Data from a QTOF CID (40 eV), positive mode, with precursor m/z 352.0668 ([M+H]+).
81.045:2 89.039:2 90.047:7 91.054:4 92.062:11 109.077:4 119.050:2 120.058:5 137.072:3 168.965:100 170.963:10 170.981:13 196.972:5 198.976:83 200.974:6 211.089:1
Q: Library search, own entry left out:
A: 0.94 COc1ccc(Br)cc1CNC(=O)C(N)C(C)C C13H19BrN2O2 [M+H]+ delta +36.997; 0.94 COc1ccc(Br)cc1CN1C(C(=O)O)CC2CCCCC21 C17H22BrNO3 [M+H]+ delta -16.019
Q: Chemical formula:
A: C15H18BrN3O2
Q: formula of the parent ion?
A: C15H19BrN3O2+
Q: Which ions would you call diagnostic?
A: 91.054 = benzyl/tropylium
Q: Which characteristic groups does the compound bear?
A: methoxy; secondary amine; benzene ring; pyrazole; aryl bromide
Q: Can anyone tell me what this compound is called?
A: (2S,3S)-N-[(5-bromo-2-methoxyphenyl)methyl]-2-(1H-pyrazol-5-yl)oxolan-3-amine
Q: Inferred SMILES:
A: COc1ccc(Br)cc1CNC1CCOC1c1ccn[nH]1
